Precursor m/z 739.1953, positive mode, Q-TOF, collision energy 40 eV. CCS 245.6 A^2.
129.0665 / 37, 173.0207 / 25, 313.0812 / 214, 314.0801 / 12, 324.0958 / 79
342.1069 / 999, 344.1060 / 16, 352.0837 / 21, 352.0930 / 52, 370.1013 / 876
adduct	[2M+H]+
formula	C16H14F3N3O4
fragments	370.1013 C16H15F3N3O4+; 324.0958 C15H13F3N3O2+; 129.0665 C5H9N2O2+
groups	amide; lactam; alcohol; benzene ring; piperazine; trifluoromethyl
smiles	O=C1CN(C(=O)c2cc(-c3ccccc3C(F)(F)F)on2)CC(CO)N1
name	(6S)-6-(hydroxymethyl)-4-{5-[2-(trifluoromethyl)phenyl]-1,2-oxazole-3-carbonyl}piperazin-2-one
